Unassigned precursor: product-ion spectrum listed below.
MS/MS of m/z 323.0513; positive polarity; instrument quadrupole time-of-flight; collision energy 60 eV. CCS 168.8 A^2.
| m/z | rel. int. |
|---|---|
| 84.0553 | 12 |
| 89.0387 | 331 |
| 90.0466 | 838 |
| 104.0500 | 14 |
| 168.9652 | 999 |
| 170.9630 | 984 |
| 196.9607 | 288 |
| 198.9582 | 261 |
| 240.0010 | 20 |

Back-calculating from [M+H]+, 323.0513 - 1.0073 yields a neutral mass of 322.0440 Da.
The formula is C13H15BrN4O (+3.4 ppm, RDBE 8).
Explained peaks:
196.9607 C8H6BrO+, loss of C5H10N4
168.9652 C7H6Br+, loss of C6H10N4O
90.0466 C7H6+, loss of C6H10BrN4O
89.0387 C7H5+, loss of C6H11BrN4O
Proposed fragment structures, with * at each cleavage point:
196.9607 *C(=O)c1cc(Br)ccc1C
168.9652 *c1cc(Br)ccc1C
90.0466 *c1ccc(C)c(*)c1
89.0387 *c1ccc(C)c(*)c1
Conclusion: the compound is Cc1ccc(Br)cc1C(=O)NCCn1cnnc1C, formula C13H15BrN4O.
